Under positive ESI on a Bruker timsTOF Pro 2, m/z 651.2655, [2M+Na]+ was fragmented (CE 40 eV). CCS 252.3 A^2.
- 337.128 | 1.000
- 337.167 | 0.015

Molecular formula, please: C16H18N4O3
Label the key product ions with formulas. 337.128 C16H18N4NaO3+
